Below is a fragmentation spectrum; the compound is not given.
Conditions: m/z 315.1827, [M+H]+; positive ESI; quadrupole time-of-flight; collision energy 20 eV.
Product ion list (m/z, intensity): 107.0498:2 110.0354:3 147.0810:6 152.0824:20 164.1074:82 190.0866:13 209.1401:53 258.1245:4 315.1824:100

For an [M+H]+ ion, the uncharged species has mass 315.1827 - 1.0073 = 314.1754 Da.
26 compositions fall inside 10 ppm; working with C17H22N4O2 (+3.7 ppm; RDBE 9).
The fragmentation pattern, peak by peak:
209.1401 C10H17N4O+, loss of C7H6O
190.0866 C11H12NO2+, loss of C6H11N3
164.1074 C10H14NO+, loss of C7H9N3O
152.0824 C7H10N3O+, loss of C10H13NO
147.0810 C10H11O+, loss of C7H12N4O
Matched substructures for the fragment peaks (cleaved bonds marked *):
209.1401 *C(C)CN(*)C(=O)Nc1ccn(C(C)C)n1
190.0866 *C(=O)N1Cc2ccccc2OC(C)C1
164.1074 *N1Cc2ccccc2OC(C)C1
152.0824 *C(=O)Nc1ccn(C(C)C)n1
Taken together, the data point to C1(C)CN(C(=O)Nc2ccn(C(C)C)n2)Cc2ccccc2O1 (C17H22N4O2).
